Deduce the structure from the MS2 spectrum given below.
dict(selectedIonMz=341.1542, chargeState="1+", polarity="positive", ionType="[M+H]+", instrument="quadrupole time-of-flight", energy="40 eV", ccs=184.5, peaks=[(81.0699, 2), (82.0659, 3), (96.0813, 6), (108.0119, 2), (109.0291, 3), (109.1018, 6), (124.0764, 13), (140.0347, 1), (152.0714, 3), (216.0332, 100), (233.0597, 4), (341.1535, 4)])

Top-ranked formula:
C16H24N2O4S
Functional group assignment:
amide, sulfonamide, pyrrolidine, furan
What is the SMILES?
Cc1oc(S(=O)(=O)N(C)C)cc1C(=O)N1CCC2CCCCC21
Exam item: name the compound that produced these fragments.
N,N,5-trimethyl-4-(octahydro-1H-indole-1-carbonyl)furan-2-sulfonamide
